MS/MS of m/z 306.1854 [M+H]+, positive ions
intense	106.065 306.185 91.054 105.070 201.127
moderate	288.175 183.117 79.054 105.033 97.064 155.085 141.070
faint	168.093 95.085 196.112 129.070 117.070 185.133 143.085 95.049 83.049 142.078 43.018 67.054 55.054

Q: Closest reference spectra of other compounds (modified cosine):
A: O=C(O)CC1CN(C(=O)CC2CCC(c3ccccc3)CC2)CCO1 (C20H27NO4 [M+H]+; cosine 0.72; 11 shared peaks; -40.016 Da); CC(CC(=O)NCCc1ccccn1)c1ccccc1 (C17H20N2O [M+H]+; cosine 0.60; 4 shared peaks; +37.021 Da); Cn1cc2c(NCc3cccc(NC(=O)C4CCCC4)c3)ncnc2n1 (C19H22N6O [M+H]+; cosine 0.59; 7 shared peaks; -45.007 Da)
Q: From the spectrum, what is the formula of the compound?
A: C21H23NO
Q: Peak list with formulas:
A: 288.175 C21H22N+, 201.127 C14H17O+, 183.117 C14H15+, 106.065 C7H8N+, 105.070 C8H9+, 97.064 C6H9O+, 91.054 C7H7+, 79.054 C6H7+
Q: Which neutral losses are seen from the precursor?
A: H2O (water) to 288.175
Q: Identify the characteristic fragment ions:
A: 91.054 = benzyl/tropylium
Q: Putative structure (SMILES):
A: c1ccccc1C1NC(c2ccccc2)C2(C)CCCC(=O)C12
Q: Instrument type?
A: Orbitrap ID-X
Q: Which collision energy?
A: NCE 20/30/60 merged
